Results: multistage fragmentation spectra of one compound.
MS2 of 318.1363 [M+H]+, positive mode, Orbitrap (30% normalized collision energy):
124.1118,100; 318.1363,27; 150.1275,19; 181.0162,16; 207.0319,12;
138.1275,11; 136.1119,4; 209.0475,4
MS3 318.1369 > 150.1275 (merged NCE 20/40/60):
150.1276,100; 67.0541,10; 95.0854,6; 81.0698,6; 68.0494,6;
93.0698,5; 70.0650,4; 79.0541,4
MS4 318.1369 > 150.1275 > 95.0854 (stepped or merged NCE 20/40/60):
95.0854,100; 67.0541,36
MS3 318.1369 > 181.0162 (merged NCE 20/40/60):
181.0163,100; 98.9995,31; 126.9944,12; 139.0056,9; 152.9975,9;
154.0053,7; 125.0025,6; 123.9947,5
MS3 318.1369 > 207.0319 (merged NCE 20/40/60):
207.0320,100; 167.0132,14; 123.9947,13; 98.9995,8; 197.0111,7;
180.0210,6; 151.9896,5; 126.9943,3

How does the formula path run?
C17H21ClN3O+ -(C7H5ClN2O)-> C10H16N+ -(C3H5N)-> C7H11+
C17H21ClN3O+ -(C9H15N)-> C8H6ClN2O+
C17H21ClN3O+ -(C7H13N)-> C10H8ClN2O+
{"formula": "C17H20ClN3O", "smiles": "Clc1ccc2oc(N3CC(N4CC5CCCC5C4)C3)nc2c1", "name": "5-chloro-2-(3-{octahydrocyclopenta[c]pyrrol-2-yl}azetidin-1-yl)-1,3-benzoxazole"}
